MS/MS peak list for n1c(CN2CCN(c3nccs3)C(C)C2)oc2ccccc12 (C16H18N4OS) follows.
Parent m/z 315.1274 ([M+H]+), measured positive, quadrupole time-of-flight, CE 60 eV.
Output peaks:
++ [5-30%]: 81.0578 [C5H7N+], 94.0659 [C6H8N+], 96.0816 [C6H10N+], 101.0174 [C3H5N2S+], 139.0330 [C6H7N2S+]
+++ [>30%]: 100.0221, 127.0332 [C5H7N2S+], 141.0489 [C6H9N2S+]
Collision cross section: 174.5
